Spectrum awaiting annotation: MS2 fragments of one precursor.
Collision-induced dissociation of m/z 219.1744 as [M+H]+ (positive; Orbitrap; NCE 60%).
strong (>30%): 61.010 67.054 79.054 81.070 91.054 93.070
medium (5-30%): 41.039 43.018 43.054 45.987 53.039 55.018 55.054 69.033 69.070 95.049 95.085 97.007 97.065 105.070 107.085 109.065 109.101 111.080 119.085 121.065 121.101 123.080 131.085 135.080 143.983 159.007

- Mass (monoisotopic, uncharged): 218.1671
- Give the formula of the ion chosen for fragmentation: C15H23O+
- Assign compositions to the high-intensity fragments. 107.085 C8H11+, 105.070 C8H9+, 93.070 C7H9+, 91.054 C7H7+, 81.070 C6H9+, 79.054 C6H7+, 67.054 C5H7+, 55.054 C4H7+
- Can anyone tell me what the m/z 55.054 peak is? C4H7+
- Name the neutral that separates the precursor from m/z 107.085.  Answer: C7H12O
- Are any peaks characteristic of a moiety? 69.070 = prenyl cation
- Which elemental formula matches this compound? C15H22O
- Total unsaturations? 5
- Into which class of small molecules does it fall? Lipids and lipid-like molecules > Prenol lipids > Sesquiterpenoids
- Pathway/superclass/class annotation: Terpenoids / Sesquiterpenoids / Eremophilane sesquiterpenoids
- Substructures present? ketone
- Annotated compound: Nootkatone
- Inferred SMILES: C=C(C)C1CCC2=CC(=O)CC(C)C2(C)C1
